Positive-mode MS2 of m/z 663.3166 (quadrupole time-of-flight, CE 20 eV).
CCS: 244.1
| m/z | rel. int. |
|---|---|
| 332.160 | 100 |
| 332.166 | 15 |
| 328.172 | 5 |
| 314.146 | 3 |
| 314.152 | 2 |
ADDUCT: [2M+H]+
FORMULA: C17H21N3O4
PRECURSOR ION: C34H43N6O8+
FRAGMENTS: 332.160 C17H22N3O4+
